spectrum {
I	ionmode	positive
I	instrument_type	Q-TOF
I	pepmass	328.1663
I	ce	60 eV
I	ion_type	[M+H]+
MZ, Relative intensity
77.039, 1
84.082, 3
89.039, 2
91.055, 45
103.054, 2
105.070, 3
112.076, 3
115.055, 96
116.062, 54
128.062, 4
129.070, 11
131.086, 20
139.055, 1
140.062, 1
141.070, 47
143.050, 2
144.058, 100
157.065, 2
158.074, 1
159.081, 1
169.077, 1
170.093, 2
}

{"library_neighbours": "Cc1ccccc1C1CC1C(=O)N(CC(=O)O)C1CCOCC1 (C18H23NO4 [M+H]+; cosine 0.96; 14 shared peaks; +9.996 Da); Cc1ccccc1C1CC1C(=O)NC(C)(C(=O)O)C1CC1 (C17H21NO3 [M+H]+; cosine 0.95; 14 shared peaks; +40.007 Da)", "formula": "C18H21N3O3", "fragments": "141.070 C11H9+; 131.086 C10H11+; 116.062 C9H8+; 115.055 C9H7+; 91.055 C7H7+", "diagnostic_ions": "91.055 = benzyl/tropylium, 84.082 = tetrahydropyridinium (piperidine type)", "smiles": "Cc1cccc(C2CC2C(=O)N2CCC(c3n[nH]c(=O)o3)CC2)c1", "name": "rac-5-{1-[(1R,2R)-2-(3-methylphenyl)cyclopropanecarbonyl]piperidin-4-yl}-2,3-dihydro-1,3,4-oxadiazol-2-one"}
